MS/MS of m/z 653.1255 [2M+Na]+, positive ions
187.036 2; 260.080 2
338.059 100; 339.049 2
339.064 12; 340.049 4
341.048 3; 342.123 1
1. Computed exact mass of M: 315.0689
2. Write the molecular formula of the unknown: C12H14FN3O4S
3. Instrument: Bruker timsTOF Pro 2
4. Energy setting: 20/40/60 eV combined
